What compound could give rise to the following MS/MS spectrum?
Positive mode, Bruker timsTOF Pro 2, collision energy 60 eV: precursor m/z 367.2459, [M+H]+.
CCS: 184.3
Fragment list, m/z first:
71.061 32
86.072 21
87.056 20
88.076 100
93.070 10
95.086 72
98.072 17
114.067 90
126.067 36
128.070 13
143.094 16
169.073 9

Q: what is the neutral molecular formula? C17H30N6O3
Predicted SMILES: CN(C)c1noc(CNC(=O)NCC2(N3CCOCC3)CCCCC2)n1
